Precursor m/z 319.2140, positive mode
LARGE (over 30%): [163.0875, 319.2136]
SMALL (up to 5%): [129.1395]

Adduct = [M+H]+
Formula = C17H26N4O2
Smiles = Cc1cc(C)c(NC(=O)N2CCNC(=O)C2CC(C)C)c(C)n1
Name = 2-(2-methylpropyl)-3-oxo-N-(2,4,6-trimethylpyridin-3-yl)piperazine-1-carboxamide
Instrument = Bruker timsTOF Pro 2
Collision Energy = 20 eV
Ccs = 181.9
